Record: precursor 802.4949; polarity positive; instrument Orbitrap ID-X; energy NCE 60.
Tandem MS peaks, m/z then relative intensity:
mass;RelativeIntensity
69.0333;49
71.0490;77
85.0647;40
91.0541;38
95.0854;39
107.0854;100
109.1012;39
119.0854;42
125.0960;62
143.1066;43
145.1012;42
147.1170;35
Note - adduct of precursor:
[M+NH4]+
Formula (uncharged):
C41H68O14
Annotate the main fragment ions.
143.1066 C8H15O2+, 125.0960 C8H13O+, 107.0854 C8H11+, 71.0490 C4H7O+, 69.0333 C4H5O+
RDBE:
8
Can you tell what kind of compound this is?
Steroids and steroid derivatives / Steroidal glycosides
Name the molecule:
Astragaloside III
Putative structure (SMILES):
CC(C)(O)C1CCC(C)(C2C(O)CC3(C)C4CC(O)C5C(C)(C)C(OC6OCC(O)C(O)C6OC6OC(CO)C(O)C(O)C6O)CCC56CC46CCC23C)O1
Predominant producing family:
Fabaceae
